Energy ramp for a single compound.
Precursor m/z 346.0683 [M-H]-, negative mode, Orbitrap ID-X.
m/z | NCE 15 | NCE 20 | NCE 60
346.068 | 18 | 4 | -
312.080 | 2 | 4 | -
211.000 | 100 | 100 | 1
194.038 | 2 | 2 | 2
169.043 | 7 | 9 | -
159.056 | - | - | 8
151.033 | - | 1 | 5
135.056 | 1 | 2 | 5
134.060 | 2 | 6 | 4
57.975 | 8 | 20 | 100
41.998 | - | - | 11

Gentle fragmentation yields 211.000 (C8H7N2OS2-) as the main ion, while stronger fragmentation makes 57.975 (CNS-) the main ion.
1. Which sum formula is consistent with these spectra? C16H17N3O2S2
2. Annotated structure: Cc1ccccc1C(=O)NC(=S)Nc1sc(C)c(C)c1C(N)=O
